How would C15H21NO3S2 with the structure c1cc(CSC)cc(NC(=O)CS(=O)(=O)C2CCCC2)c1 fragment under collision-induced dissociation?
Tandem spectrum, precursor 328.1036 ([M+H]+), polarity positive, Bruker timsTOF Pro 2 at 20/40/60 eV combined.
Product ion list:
Ion m/z | 91.055 | 103.055 | 104.050 | 106.066 | 118.066 | 119.074 | 120.082 | 130.066 | 133.053 | 146.061 | 147.068 | 148.076 | 280.101
Abundance | 51 | 44 | 24 | 26 | 176 | 103 | 73 | 25 | 102 | 40 | 34 | 166 | 999
annotation | C7H7+ | - | C7H6N+ | C7H8N+ | C8H8N+ | C8H9N+ | C8H10N+ | C9H8N+ | C8H7NO+ | C9H8NO+ | C9H9NO+ | C9H10NO+ | C14H18NO3S+
